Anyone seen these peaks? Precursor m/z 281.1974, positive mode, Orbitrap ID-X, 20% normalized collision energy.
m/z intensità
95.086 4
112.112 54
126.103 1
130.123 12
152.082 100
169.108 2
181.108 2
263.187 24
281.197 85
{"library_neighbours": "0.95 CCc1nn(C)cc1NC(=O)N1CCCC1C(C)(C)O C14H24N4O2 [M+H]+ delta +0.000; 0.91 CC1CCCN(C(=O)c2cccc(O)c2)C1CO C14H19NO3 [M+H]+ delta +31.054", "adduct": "[M+H]+", "formula": "C14H24N4O2", "precursor_ion": "C14H25N4O2+", "fragments": "263.187 C14H23N4O+; 152.082 C7H10N3O+; 112.112 C7H14N+", "groups": "alcohol, urea, pyrazole", "smiles": "CCc1nn(C)cc1NC(=O)NCC1(O)CCCCC1"}
